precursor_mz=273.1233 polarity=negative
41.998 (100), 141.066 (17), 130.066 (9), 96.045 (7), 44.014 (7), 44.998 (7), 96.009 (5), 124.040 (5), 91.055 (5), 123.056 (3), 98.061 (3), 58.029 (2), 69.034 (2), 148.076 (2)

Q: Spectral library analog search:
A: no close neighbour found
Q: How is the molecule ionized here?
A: [M-H]-
Q: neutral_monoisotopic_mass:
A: 274.1317
Q: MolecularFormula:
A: C15H18N2O3
Q: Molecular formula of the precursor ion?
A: C15H17N2O3-
Q: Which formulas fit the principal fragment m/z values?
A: 141.066 C6H9N2O2-; 130.066 C9H8N-; 96.045 C5H6NO-; 44.014 CH2NO-; 41.998 CNO-
Q: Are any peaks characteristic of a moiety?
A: 41.998 = cyanate
Q: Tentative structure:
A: O=C1CC(C(=O)NC2c3ccccc3CC2O)CCN1
Q: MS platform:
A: Orbitrap ID-X
Q: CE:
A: 60% (normalized)
